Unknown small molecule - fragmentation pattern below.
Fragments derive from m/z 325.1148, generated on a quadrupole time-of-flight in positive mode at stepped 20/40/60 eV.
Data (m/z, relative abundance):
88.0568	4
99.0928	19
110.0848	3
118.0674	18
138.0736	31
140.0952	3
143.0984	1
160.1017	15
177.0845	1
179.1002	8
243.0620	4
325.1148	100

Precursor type [M+H]+; M(neutral) = 325.1148 - 1.0073 = 324.1075 Da.
Mass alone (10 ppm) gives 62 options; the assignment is C11H18F2N4O3S, error +2.3 ppm, RDBE 4.
Annotated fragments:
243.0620 C7H13F2N2O3S+, loss of C4H6N2
160.1017 C7H13FN2O+, loss of C4H6FN2O2S
138.0736 C5H10F2NO+, loss of C6H9N3O2S
99.0928 C5H11N2+, loss of C6H8F2N2O3S
88.0568 C4H7FN+, loss of C7H12FN3O3S
The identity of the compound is Cn1nccc1S(=O)(=O)N1CCN(CC(F)(F)CO)CC1, formula C11H18F2N4O3S.
